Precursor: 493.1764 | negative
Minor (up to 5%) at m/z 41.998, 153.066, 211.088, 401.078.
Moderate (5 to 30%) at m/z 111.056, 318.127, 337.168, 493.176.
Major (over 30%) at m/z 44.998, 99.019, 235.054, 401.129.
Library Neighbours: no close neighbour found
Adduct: [M+HCOO]-
Formula: C21H28N4O5S
Fragments: 318.127 C16H20N3O2S-, 235.054 C11H11N2O2S-, 153.066 C7H9N2O2-, 111.056 C5H7N2O-, 99.019 C3H3N2O2-, 44.998 CHO2-, 41.998 CNO-
Rdbe: 10
Name: ETHYL N-({1-[4-METHYL-5-(4-METHYLPHENYL)-1,1-DIOXIDO-3-ISOTHIAZOLYL]-4-PIPERIDINYL}CARBAMOYL)GLYCINATE
Smiles: CCOC(=O)CNC(=O)NC1CCN(C2=NS(=O)(=O)C(c3ccc(C)cc3)=C2C)CC1
Instrument: Orbitrap ID-X
Collision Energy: merged NCE 15/20/30/60
